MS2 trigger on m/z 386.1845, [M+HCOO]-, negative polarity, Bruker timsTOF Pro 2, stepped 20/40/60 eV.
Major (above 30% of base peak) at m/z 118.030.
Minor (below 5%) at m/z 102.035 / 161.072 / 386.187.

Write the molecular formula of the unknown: C18H23N5O2
Major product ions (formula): 161.072 C9H9N2O-, 118.030 C7H4NO-
Which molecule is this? 1-[2-(4-cyanophenoxy)ethyl]-3-[(1-ethyl-3,5-dimethyl-1H-pyrazol-4-yl)methyl]urea
Tentative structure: CCn1nc(C)c(CNC(=O)NCCOc2ccc(C#N)cc2)c1C
